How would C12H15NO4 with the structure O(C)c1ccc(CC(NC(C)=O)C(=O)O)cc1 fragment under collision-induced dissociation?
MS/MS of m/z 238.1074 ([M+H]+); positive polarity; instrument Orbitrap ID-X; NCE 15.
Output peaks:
150.0916 (98, C9H12NO+), 179.0707 (38, C10H11O3+), 192.1022 (100, C11H14NO2+), 196.0973 (65, C10H14NO3+), 238.1080 (4, C12H16NO4+)
